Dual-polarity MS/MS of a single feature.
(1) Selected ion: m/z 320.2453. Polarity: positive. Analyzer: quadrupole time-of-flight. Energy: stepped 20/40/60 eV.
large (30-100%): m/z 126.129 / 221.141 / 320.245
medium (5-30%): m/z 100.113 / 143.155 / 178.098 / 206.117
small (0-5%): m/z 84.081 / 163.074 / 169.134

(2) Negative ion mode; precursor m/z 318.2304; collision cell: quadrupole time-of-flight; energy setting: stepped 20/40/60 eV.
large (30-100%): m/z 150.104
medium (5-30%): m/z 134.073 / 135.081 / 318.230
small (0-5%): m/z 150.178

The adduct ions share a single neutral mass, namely 319.2380 from 320.2453 as [M+H]+; 319.2377 from 318.2304 as [M-H]-.
Q: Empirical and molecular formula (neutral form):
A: C17H29N5O
Q: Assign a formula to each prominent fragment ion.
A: from the [M-H]- precursor, 150.104 C8H12N3-, 134.073 C7H8N3-
Q: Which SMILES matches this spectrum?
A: CC1CCN(CCNC(=O)Nc2cnc(C(C)(C)C)nc2)CC1
